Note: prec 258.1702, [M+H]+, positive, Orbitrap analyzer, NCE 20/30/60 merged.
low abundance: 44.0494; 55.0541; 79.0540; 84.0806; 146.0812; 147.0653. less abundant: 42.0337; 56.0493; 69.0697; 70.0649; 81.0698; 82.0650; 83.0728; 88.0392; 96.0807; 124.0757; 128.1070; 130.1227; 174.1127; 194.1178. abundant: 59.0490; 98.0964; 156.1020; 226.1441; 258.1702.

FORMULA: C13H23NO4
GROUPS: ester, amide, methoxy, piperidine
SMILES: CCC(C(=O)OC)C(=O)N1CCC(C)C(OC)C1
